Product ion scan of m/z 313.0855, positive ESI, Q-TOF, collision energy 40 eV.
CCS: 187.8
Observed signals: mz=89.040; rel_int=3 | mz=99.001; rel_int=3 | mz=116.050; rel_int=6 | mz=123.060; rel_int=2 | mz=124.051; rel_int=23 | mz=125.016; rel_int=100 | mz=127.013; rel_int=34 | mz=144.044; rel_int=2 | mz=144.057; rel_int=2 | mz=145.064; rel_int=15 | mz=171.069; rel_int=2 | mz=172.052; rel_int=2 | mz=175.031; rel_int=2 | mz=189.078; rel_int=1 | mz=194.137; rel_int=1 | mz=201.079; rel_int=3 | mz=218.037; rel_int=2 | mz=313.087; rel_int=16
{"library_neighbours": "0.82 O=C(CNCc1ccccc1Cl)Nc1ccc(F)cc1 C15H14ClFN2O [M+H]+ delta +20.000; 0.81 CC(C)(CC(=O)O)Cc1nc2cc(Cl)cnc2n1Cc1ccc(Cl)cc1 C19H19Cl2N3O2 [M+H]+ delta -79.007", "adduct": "[M+H]+", "neutral_mass": "312.0778", "formula": "C16H13ClN4O", "fragments": "125.016 C7H6Cl+, 116.050 C8H6N+, 89.040 C7H5+", "diagnostic_ions": "125.016 = chlorobenzyl", "smiles": "O=C(NCc1ccc(Cl)cc1)c1cccc(-n2ccnn2)c1"}
